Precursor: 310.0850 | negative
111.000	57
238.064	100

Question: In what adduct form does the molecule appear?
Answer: [M-H]-
Question: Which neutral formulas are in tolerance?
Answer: C15H18ClNO4 (-0.5 ppm), C10H18ClF4NO3 (+3.7 ppm), C12H15FN5O2P (-7.9 ppm); 48 CHNOPSFCl formulas within 10 ppm
Question: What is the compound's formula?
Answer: C15H18ClNO4
Question: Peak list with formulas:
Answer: 238.064 C12H13ClNO2-, 111.000 C6H4Cl-
Question: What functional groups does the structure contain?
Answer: carboxylic acid, amide, benzene ring, aryl chloride
Question: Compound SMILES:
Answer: O=C(O)CCN(C(=O)c1cccc(Cl)c1)C1CCOCC1
Question: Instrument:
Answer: Bruker timsTOF Pro 2
Question: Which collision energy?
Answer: 40 eV
Question: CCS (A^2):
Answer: 183.5
